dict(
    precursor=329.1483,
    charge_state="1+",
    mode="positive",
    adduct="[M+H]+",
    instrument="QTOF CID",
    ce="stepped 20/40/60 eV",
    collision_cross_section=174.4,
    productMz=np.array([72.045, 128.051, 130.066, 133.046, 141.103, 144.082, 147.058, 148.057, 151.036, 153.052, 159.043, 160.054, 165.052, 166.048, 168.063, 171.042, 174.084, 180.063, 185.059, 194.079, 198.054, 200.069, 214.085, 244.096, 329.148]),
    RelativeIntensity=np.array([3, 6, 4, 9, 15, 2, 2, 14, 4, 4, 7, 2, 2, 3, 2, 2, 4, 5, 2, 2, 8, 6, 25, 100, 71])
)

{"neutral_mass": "328.1399", "formula": "C16H19F3N2O2", "precursor_ion": "C16H20F3N2O2+", "fragments": "244.096 C12H13F3NO+, 214.085 C11H11F3N+, 200.069 C10H9F3N+, 198.054 C10H7F3N+, 141.103 C7H13N2O+", "smiles": "C=CCNC(=O)CN1CCOC(c2ccccc2C(F)(F)F)C1", "name": "N-(prop-2-en-1-yl)-2-{2-[2-(trifluoromethyl)phenyl]morpholin-4-yl}acetamide"}
